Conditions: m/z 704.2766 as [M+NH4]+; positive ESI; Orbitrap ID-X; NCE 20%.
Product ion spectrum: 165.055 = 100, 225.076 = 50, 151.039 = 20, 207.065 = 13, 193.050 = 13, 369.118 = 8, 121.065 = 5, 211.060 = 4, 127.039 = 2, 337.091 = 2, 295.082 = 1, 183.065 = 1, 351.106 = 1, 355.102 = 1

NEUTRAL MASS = 686.2422
PRECURSOR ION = C31H46NO17+
FORMULA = C31H42O17
NP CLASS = Terpenoids > Monoterpenoids
GROUPS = ester; phenol; alcohol; methoxy; glycoside; benzene ring
SMILES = CC=C1C(OC2OC(CO)C(O)C(O)C2O)OC=C(C(=O)OC)C1CC(=O)OCC1OC(OCCc2ccc(O)cc2)C(O)C(O)C1O
NAME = Nuezhenide
REPORTED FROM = Ligustrum lucidum, Ligustrum japonicum, Syringa vulgaris, Fraxinus excelsior and others
